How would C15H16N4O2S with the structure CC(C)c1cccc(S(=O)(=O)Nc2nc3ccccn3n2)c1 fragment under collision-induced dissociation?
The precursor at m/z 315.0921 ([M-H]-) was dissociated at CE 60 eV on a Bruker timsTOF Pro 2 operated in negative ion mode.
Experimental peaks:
91.030 4
103.055 34
118.042 31
119.051 28
119.086 50
132.042 4
133.052 71
135.081 35
143.062 25
143.071 6
167.016 100
183.048 22
207.024 69
208.034 5
299.060 86
